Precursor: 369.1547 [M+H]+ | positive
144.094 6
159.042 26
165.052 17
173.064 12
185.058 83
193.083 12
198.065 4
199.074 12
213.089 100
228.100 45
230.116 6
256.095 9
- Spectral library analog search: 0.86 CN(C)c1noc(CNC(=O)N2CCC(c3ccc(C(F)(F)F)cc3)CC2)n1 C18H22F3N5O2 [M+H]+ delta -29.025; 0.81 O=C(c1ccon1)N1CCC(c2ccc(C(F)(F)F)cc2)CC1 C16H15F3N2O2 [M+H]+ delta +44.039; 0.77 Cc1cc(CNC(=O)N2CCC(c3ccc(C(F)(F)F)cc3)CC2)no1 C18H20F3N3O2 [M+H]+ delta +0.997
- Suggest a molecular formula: C17H19F3N4O2
- Annotate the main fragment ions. 256.095 C13H13F3NO+, 230.116 C12H15F3N+, 228.100 C12H13F3N+, 213.089 C12H12F3+, 199.074 C11H10F3+, 185.058 C10H8F3+, 159.042 C8H6F3+
- SMILES: Cc1nonc1CNC(=O)N1CCC(C)(c2ccc(C(F)(F)F)cc2)C1
- Instrument: Bruker timsTOF Pro 2
- Energy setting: 40 eV
- CCS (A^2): 188.6
